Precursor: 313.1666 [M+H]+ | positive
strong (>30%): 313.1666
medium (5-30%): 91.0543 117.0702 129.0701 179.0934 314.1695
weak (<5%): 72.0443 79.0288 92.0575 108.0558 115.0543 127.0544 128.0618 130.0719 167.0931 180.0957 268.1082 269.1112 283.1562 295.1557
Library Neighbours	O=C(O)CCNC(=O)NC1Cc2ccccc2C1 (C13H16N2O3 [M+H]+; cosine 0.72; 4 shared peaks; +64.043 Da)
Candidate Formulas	C11H26Cl2N6 (-0.9 ppm), C17H20N4O2 (+2.2 ppm), C17H28OS2 (+3.7 ppm), C10H25N4O5P (+9.8 ppm); 31 CHNOPSFCl formulas within 10 ppm
Formula	C17H20N4O2
Fragments	179.0934 C8H11N4O+, 129.0701 C10H9+, 91.0543 C7H7+
Groups	amide, alcohol, benzene ring
Smiles	CCNC(=O)c1ccc(N2CC(CO)(c3ccccc3)C2)nn1
Name	N-ethyl-6-[3-(hydroxymethyl)-3-phenylazetidin-1-yl]pyridazine-3-carboxamide
Instrument	Bruker timsTOF Pro 2
Collision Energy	20/40/60 eV combined
Ccs	180.4
